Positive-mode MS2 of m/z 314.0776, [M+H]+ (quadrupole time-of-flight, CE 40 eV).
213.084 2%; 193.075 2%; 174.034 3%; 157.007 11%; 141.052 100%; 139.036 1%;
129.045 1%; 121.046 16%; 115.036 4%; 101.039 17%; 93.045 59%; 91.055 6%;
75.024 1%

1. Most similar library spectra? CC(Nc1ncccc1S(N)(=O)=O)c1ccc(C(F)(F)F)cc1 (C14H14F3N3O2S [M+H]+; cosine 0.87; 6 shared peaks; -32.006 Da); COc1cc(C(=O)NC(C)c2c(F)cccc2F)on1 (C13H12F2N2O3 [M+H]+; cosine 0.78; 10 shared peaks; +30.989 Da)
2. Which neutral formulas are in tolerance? C8H17ClN5O4P (-1.1 ppm), C13H13F2N3O2S (+2.1 ppm), C12H12FN3O6 (-2.2 ppm), C15H12ClN5O (-8.7 ppm), C11H12F5N3S (+9.9 ppm); 58 CHNOPSFCl formulas within 10 ppm
3. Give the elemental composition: C13H13F2N3O2S
4. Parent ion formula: C13H14F2N3O2S+
5. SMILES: CC(Nc1ncccc1S(N)(=O)=O)c1ccc(F)c(F)c1
